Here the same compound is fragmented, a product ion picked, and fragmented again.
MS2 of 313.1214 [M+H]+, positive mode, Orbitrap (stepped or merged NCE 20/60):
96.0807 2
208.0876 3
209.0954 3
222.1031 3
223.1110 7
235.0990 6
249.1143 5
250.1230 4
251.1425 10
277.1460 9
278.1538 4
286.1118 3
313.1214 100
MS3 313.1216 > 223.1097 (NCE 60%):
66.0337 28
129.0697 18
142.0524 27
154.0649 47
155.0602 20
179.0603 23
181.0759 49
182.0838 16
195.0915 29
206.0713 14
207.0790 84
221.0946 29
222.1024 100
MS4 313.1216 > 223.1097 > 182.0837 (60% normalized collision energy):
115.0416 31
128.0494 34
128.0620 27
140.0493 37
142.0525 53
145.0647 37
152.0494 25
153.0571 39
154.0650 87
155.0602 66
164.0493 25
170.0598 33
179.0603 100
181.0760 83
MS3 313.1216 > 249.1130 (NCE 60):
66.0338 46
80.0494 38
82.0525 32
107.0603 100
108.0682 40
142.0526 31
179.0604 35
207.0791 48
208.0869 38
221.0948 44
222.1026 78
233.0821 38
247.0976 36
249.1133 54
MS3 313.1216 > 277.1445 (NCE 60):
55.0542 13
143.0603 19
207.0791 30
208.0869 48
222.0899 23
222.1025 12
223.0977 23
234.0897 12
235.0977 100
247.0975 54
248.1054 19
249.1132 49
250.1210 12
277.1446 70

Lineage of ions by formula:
C17H18ClN4+ -(C2H5Cl)-> C15H13N4+
C17H18ClN4+ -(ClH)-> C17H17N4+
1. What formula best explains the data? C17H17ClN4
2. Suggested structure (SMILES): Cc1cc(N2CCCC2)n2ncc(-c3ccccc3Cl)c2n1
